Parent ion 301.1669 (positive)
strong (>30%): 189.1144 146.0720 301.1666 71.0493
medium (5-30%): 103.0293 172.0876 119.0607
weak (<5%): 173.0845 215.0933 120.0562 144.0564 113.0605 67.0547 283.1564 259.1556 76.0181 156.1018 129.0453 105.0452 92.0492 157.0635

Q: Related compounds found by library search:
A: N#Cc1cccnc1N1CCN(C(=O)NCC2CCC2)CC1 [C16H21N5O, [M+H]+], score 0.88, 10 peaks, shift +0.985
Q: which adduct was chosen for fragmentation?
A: [M+H]+
Q: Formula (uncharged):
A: C16H20N4O2
Q: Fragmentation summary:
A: 215.0933 C11H11N4O+, 189.1144 C10H13N4+, 173.0845 C9H9N4+, 172.0876 C10H10N3+, 146.0720 C8H8N3+, 119.0607 C7H7N2+, 103.0293 C6H3N2+, 71.0493 C4H7O+
Q: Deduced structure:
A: N#Cc1ccnc(N2CCN(C(=O)CC3CCCO3)CC2)c1
Q: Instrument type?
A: Bruker timsTOF Pro 2
Q: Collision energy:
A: stepped 20/40/60 eV
Q: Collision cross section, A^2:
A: 176.9
